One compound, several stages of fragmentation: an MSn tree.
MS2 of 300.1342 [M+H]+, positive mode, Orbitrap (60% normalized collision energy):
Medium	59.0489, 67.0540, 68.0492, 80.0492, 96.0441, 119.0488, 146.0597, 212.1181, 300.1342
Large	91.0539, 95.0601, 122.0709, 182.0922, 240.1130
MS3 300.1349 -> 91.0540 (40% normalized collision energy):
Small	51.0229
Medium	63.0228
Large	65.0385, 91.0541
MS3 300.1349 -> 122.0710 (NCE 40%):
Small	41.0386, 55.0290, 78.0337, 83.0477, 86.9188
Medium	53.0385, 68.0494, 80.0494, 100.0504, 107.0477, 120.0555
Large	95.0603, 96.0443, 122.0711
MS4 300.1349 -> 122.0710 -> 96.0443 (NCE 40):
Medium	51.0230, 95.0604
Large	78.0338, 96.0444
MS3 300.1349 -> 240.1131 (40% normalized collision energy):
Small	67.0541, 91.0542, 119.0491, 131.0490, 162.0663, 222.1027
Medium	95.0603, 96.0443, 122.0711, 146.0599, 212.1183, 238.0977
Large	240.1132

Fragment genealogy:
C16H18N3O3+ -(C9H11N3O3)-> C7H7+
C16H18N3O3+ -(C10H10O3)-> C6H8N3+
C16H18N3O3+ -(C2H4O2)-> C14H14N3O+
{"formula": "C16H17N3O3", "smiles": "COC(=O)C1CCn2c(nnc2C2Cc3ccccc3O2)C1"}
